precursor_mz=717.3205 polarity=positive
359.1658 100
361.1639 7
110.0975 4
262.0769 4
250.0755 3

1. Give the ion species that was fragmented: [2M+H]+
2. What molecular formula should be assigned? C17H22N6OS
3. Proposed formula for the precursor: C34H45N12O2S2+
4. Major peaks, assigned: 359.1658 C17H23N6OS+; 262.0769 C11H12N5OS+; 110.0975 C7H12N+
5. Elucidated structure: c1csc(CN(C(=O)c2cn(CC=C)nn2)C2CC23CCNCC3)n1
6. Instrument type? Bruker timsTOF Pro 2
7. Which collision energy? stepped 20/40/60 eV
8. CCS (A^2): 255.8
